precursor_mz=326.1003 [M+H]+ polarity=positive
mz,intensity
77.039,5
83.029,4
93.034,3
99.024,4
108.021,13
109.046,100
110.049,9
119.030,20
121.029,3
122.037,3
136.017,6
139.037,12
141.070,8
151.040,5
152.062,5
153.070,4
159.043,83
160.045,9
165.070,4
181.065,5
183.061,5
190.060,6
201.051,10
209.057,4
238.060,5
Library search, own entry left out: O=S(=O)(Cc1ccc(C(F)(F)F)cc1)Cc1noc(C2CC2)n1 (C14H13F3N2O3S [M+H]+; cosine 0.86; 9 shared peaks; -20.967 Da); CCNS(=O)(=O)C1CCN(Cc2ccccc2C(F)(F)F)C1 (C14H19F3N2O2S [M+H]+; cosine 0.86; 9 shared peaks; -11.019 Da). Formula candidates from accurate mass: C8H17Cl2N9O (-0.9 ppm), C7H16F4N5O3P (+1.0 ppm), C16H14F3NO3 (+1.4 ppm), C16H17F2NO2S (-5.5 ppm), C10H16F5NO5 (-5.7 ppm); 63 CHNOPSFCl formulas within 10 ppm. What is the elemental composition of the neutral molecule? C16H14F3NO3. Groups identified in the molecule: amide; methoxy; benzene ring; trifluoromethyl. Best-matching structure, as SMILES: COc1cccc(C(N)=O)c1OCc1cccc(C(F)(F)F)c1. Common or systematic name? 3-methoxy-2-{[3-(trifluoromethyl)phenyl]methoxy}benzamide. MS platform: Bruker timsTOF Pro 2. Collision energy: 60 eV. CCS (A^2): 171.6.
